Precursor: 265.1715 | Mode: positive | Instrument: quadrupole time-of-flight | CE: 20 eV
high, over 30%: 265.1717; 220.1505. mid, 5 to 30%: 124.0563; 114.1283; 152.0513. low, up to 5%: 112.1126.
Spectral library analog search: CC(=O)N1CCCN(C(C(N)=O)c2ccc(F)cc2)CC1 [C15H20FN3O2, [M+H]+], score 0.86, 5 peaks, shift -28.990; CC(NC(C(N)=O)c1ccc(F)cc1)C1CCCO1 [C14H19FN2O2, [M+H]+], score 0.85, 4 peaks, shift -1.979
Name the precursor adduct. [M+H]+
Candidate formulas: C15H21FN2O (+1.6 ppm), C13H26FO2P (-4.6 ppm), C18H20N2 (+6.0 ppm); 9 CHNOPSFCl formulas within 10 ppm
Best-fit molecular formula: C15H21FN2O
Give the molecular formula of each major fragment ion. 220.1505 C14H19FN+, 152.0513 C8H7FNO+, 124.0563 C7H7FN+, 114.1283 C7H16N+, 112.1126 C7H14N+
Propose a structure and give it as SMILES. CC1CC(C)CN(C(C(N)=O)c2ccc(F)cc2)C1
